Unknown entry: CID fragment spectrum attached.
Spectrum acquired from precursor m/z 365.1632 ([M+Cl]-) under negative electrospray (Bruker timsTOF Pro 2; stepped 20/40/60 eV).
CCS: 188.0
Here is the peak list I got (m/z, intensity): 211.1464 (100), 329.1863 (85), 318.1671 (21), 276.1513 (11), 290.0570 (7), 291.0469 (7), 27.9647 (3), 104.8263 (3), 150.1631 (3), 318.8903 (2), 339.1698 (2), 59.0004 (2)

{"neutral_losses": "ClH (hydrogen chloride) to 329.1863", "formula": "C19H26N2O3", "smiles": "O=C(NCC1(CO)CCC1)C1CCCN1C(=O)Cc1ccccc1"}
